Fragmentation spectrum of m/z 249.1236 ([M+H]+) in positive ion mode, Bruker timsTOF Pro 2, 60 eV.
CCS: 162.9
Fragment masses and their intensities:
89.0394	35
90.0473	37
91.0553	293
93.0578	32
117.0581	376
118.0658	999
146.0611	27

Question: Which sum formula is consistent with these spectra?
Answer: C13H16N2O3
Question: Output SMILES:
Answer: CC(C(=O)O)N(C)C(=O)C1CC1c1cccnc1
